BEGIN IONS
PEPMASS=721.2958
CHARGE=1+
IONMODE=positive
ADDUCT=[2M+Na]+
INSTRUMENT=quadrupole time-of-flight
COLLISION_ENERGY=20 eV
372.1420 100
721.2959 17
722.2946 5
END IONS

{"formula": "C18H23NO6", "precursor_ion": "C36H46N2NaO12+", "fragments": "372.1420 C18H23NNaO6+"}
